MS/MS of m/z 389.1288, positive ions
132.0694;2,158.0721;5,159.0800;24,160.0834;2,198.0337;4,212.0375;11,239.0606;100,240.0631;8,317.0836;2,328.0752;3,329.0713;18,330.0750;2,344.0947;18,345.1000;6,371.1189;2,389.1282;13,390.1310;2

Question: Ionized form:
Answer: [M+H]+
Question: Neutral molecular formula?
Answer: C18H20N4O4S
Question: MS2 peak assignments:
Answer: 329.0713 C15H13N4O3S+; 159.0800 C11H11O+; 158.0721 C9H8N3+
Question: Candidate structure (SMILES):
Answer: COc1ccc(C2CN(c3nc4cc(S(N)(=O)=O)ccc4[nH]3)CCO2)cc1
Question: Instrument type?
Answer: Bruker timsTOF Pro 2
Question: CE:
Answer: 40 eV
